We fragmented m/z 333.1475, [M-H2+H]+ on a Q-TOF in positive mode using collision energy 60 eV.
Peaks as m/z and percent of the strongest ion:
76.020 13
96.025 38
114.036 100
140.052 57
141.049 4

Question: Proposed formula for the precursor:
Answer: C15H18FN6O2+
Question: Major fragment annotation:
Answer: 140.052 C7H7FNO+; 114.036 C5H5FNO+; 96.025 C5H3FN+
Question: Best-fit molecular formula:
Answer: C15H19FN6O2
Question: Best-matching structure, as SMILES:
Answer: Cc1nnc2n1CC(C(=O)NCCOc1ncccc1F)N(C)C2
